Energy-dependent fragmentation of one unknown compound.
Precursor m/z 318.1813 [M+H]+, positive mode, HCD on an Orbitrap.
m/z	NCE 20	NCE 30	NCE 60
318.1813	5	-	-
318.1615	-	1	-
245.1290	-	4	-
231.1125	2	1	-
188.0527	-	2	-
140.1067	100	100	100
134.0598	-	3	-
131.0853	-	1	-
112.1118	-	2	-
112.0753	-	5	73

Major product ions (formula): 140.1067 C8H14NO+, 112.0753 C6H10NO+. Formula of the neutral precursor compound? C17H23N3O3. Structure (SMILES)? CNC(=O)c1cccc(NC(=O)C2(N3CCOCC3)CCC2)c1.
